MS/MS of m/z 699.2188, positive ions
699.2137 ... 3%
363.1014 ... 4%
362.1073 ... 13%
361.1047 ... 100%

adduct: [2M+Na]+
formula: C15H19ClN4O3
precursor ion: C30H38Cl2N8NaO6+
instrument: Bruker timsTOF Pro 2
collision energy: 20 eV
ccs: 264.6
